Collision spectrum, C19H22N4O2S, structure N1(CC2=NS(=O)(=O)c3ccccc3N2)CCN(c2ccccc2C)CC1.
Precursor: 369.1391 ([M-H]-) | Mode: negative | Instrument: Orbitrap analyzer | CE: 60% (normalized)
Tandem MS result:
mass | 41.9981 | 107.0372 | 116.0376 | 117.0453 | 122.0065 | 130.0531 | 131.0609 | 132.0324 | 155.0041 | 162.0428 | 165.9962 | 194.0149 | 195.0227 | 207.0227 | 220.0181 | 222.0337 | 236.0493 | 250.0650 | 369.1388
RA | 44 | 116 | 28 | 75 | 41 | 286 | 29 | 51 | 30 | 28 | 30 | 1000 | 127 | 21 | 22 | 74 | 23 | 35 | 101
annotation | - | - | C7H4N2- | C7H5N2- | C6H4NS- | C8H6N2- | C8H7N2- | - | - | - | C7H4NO2S- | C8H6N2O2S- | C8H7N2O2S- | C9H7N2O2S- | C9H6N3O2S- | C9H8N3O2S- | C10H10N3O2S- | C11H12N3O2S- | C19H21N4O2S-
